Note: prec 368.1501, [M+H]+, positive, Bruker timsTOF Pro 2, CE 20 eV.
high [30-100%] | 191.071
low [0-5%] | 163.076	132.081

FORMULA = C21H21NO5
SMILES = C=CCOc1ccc(C(=O)NC2(C(=O)O)Cc3ccccc3C2)cc1OC
